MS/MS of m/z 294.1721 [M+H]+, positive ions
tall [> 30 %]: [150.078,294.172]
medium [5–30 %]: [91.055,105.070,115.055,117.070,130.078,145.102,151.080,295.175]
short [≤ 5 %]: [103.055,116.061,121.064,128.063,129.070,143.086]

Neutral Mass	293.1640
Candidate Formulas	C14H28FNS2 (+0.4 ppm), C17H19N5 (+2.7 ppm), C9H20F5N5 (+3.2 ppm), C11H21F2N5O2 (-5.1 ppm), C12H25FN3O2P (-6.9 ppm); 15 CHNOPSFCl formulas within 10 ppm
Formula	C17H19N5
Precursor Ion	C17H20N5+
Smiles	C1(c2ccccc2)C(Nc2ccc3nnc(C)n3n2)C1(C)C
Instrument	Bruker timsTOF Pro 2
Collision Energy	stepped 20/40/60 eV
Ccs	174.8
